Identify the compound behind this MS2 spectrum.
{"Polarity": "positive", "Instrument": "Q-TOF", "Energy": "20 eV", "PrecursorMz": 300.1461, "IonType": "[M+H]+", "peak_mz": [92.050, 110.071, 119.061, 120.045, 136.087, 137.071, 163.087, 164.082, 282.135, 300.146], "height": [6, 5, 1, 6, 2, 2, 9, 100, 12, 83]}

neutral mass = 299.1382
precursor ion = C15H18N5O2+
fragments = 282.135 C15H16N5O+, 164.082 C8H10N3O+, 163.087 C9H11N2O+, 120.045 C7H6NO+, 110.071 C5H8N3+, 92.050 C6H6N+
neutral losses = H2O (water) to 282.135
formula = C15H17N5O2
rdbe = 10
groups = amide, lactam, pyridine, pyrazole
smiles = c1cc(C)nc(C(=O)NC2CCN(c3cnn(C)c3)C2=O)c1
